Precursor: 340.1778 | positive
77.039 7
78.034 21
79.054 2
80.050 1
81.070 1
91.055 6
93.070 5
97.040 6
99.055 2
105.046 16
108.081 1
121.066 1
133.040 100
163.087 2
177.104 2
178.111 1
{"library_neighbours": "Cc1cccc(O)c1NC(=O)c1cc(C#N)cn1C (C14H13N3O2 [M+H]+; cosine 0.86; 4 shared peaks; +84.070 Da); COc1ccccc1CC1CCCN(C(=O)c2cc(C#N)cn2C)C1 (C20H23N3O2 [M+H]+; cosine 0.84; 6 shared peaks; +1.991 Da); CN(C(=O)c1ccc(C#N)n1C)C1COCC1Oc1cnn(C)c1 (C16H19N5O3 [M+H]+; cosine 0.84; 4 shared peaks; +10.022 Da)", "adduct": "[M+H]+", "formula": "C18H21N5O2", "fragments": "133.040 C7H5N2O+, 105.046 C6H5N2+, 78.034 C5H4N+", "smiles": "n1nc(CC)oc1C12CCCC1CN(C(=O)c1ccc(C#N)n1C)C2", "instrument": "Bruker timsTOF Pro 2", "collision_energy": "60 eV", "ccs": "183.3"}
